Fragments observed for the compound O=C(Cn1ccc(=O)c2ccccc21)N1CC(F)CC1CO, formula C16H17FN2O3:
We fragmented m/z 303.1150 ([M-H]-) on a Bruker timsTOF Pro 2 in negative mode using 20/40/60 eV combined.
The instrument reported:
+++ >30%:
144.046 [C9H6NO-], 158.061 [C10H8NO-], 184.041 [C11H6NO2-], 253.100
++ 5-30%:
128.050 [C9H6N-], 157.053 [C10H7NO-], 202.051, 283.109 [C16H15N2O3-]
+ <5%:
102.035 [C7H4N-]
Collision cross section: 172.1
